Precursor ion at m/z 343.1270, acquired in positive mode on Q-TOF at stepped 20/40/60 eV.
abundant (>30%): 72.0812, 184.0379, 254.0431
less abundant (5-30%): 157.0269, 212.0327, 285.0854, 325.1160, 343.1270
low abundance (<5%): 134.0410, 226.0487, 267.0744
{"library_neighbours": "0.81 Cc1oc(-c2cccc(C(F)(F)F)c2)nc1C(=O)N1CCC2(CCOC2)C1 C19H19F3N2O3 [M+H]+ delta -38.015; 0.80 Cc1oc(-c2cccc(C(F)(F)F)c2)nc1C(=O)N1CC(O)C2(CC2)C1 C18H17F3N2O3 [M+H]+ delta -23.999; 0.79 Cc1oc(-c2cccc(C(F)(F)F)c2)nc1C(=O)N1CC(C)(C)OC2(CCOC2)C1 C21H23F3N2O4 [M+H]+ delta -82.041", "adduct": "[M+H]+", "candidate_formulas": "C18H21ClF2O2 (-0.3 ppm), C8H20Cl2N10O (-0.4 ppm), C16H17F3N2O3 (+1.7 ppm), C10H22N4O7S (-3.5 ppm); 74 CHNOPSFCl formulas within 10 ppm", "formula": "C16H17F3N2O3", "smiles": "Cc1oc(-c2cccc(C(F)(F)F)c2)nc1C(=O)N(C)C(C)CO"}
